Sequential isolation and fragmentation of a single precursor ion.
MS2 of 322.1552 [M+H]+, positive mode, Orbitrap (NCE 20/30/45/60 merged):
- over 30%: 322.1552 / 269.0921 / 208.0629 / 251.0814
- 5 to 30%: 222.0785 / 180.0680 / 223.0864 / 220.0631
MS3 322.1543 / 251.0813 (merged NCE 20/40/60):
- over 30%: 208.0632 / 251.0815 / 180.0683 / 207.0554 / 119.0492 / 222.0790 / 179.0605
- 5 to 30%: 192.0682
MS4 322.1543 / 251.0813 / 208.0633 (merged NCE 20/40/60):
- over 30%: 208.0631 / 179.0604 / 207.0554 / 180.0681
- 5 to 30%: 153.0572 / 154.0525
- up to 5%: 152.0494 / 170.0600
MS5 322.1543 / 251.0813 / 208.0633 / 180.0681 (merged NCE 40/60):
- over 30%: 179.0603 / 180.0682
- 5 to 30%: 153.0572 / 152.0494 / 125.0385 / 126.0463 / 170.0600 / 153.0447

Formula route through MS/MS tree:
C19H20N3O2+, minus C4H9N gives C15H11N2O2+, minus C2H3O gives C13H8N2O+, minus CO gives C12H8N2+
FORMULA	C19H19N3O2
SMILES	COc1ccc(-c2c(C(=O)N3CCCC3)nc3ccccn23)cc1
NAME	1-[3-(4-METHOXYPHENYL)IMIDAZO[1,2-A]PYRIDINE-2-CARBONYL]PYRROLIDINE
